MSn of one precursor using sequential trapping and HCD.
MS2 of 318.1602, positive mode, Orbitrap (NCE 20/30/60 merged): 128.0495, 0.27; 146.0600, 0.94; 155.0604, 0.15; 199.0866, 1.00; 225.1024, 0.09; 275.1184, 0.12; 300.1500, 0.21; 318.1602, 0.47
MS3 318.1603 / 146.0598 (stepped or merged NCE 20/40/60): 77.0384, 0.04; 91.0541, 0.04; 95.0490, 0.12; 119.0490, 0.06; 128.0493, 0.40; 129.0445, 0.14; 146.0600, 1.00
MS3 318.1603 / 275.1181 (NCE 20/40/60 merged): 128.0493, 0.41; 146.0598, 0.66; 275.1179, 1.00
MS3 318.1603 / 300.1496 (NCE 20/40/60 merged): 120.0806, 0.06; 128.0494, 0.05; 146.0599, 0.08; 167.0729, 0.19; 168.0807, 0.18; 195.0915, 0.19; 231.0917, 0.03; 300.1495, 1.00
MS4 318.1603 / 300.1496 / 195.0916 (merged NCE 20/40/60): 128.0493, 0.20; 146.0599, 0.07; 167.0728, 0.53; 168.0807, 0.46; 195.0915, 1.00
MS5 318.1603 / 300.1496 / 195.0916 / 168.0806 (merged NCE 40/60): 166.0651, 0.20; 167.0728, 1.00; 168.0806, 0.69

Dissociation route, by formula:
C20H20N3O+, minus C11H12N2 gives C9H8NO+
C20H20N3O+, minus C2H5N gives C18H15N2O+
C20H20N3O+, minus H2O gives C20H18N3+, minus C7H7N gives C13H11N2+, minus CHN gives C12H10N+
1. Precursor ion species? [M+H]+
2. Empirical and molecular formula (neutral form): C20H19N3O
3. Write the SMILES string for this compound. O=C(c1ccc2ccccc2n1)N1CCN(c2ccccc2)CC1
